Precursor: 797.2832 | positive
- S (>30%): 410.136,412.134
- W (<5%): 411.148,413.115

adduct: [2M+Na]+
formula: C19H22ClN5O2
precursor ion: C38H44Cl2N10NaO4+
instrument: Bruker timsTOF Pro 2
collision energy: 20 eV
ccs: 274.6
